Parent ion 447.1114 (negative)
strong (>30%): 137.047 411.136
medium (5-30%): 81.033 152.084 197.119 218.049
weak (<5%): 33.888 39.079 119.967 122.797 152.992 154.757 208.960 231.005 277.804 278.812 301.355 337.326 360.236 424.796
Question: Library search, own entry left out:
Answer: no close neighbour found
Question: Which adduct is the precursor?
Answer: [M-H]-
Question: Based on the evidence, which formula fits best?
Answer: C20H22Cl2N6O2
Question: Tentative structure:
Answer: CC(c1cc(Cl)ccc1Cl)n1nccc1NC(=O)Cn1nc2n(c1=O)CCCCC2
Question: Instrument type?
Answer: Bruker timsTOF Pro 2
Question: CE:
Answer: 40 eV
Question: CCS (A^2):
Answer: 207.2
